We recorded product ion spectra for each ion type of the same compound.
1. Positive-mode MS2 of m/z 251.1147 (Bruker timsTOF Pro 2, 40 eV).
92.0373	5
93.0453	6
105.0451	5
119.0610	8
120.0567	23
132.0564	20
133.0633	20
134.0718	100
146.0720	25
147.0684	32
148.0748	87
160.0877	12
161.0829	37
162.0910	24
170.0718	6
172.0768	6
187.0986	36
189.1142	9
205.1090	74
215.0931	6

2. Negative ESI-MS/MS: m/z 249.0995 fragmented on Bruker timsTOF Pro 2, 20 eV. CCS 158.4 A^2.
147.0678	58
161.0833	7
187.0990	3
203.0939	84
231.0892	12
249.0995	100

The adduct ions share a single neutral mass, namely 250.1074 from 251.1147 as [M+H]+, 250.1068 from 249.0995 as [M-H]-.
Formula	C11H14N4O3
Fragments	from the [M-H]- precursor, 231.0892 C11H11N4O2-, 203.0939 C10H11N4O-, 161.0833 C8H9N4-, 147.0678 C7H7N4-
Smiles	Cc1cc2c(NCC(C)(O)C(=O)O)nccn2n1
